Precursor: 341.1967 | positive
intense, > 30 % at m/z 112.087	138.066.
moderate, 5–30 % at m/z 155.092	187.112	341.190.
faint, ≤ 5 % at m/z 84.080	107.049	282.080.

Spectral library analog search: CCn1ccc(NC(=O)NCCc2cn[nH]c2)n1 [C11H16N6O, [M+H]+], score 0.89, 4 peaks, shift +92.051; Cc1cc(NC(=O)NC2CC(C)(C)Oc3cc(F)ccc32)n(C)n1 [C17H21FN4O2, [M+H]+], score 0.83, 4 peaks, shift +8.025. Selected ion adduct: [M+H]+. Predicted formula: C19H24N4O2. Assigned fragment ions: 187.112 C13H15O+, 155.092 C6H11N4O+, 138.066 C6H8N3O+, 112.087 C5H10N3+. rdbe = 10. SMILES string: Cc1cc(NC(=O)NC2CC3(CCCC3)Oc3ccccc32)n(C)n1. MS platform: Orbitrap ID-X. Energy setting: NCE 30%.
